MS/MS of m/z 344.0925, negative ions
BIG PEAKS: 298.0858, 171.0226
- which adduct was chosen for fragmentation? [M+HCOO]-
- State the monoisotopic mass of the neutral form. 299.0940
- Formulas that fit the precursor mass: C10H11F2N7O2 (+0.2 ppm), C12H14F5NO2 (-0.6 ppm), C12H17N3O4S (+1.1 ppm), C13H10FN7O (+4.0 ppm); 23 CHNOPSFCl formulas within 5 ppm
- Chemical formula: C12H17N3O4S
- Precursor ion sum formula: C13H18N3O6S-
- Precursor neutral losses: CH2O2 (formic acid from the adduct) to 298.0858
- Substructures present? sulfone, urea, pyridine
- Molecular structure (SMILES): CS(=O)(=O)c1ccc(NC(=O)NC2CCOCC2)cn1
- Instrument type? Orbitrap ID-X
- CE: NCE 20
